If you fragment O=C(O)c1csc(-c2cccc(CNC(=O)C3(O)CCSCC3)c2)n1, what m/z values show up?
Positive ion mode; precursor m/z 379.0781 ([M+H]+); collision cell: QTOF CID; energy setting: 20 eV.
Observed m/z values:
99.0268 42
117.0370 90
217.0440 78
218.0277 406
229.0434 78
235.0541 846
247.0541 999
261.0336 58
315.0806 33
343.0577 537
361.0683 715
379.0789 526
